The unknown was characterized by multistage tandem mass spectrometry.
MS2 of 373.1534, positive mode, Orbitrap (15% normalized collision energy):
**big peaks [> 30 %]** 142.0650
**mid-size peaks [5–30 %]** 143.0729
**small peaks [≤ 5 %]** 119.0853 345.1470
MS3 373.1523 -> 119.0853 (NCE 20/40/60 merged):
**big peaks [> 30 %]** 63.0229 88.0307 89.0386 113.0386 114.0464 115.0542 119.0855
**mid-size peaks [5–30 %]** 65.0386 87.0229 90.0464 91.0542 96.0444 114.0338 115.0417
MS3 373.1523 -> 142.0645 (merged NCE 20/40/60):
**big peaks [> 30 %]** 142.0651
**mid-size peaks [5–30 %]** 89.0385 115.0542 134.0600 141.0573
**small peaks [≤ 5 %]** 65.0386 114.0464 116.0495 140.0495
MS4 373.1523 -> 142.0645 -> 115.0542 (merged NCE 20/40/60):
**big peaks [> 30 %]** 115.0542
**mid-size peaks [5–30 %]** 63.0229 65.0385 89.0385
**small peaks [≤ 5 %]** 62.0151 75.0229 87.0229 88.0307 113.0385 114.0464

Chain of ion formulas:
C19H17N8O+ -(C9H9N7O)-> C10H8N+ -(CHN)-> C9H7+
The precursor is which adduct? [M+H]+. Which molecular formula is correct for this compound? C19H16N8O. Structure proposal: OCCn1cc(-c2cnc3nnn(Cc4ccc5ncccc5c4)c3n2)cn1.
